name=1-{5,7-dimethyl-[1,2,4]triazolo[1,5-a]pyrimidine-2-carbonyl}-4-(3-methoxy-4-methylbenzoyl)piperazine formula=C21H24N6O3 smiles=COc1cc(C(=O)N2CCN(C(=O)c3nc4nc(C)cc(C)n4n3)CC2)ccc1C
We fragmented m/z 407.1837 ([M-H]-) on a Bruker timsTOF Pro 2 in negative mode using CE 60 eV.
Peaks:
BEGIN PEAKS
105.0460, 238
146.0602, 179 <C9H8NO->
147.0677, 999 <C7H7N4->
161.0838, 58
162.0563, 66 <C9H8NO2->
173.0466, 63 <C8H5N4O->
217.0977, 103 <C12H13N2O2->
257.1164, 460 <C12H13N6O->
END PEAKS
CCS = 276.7
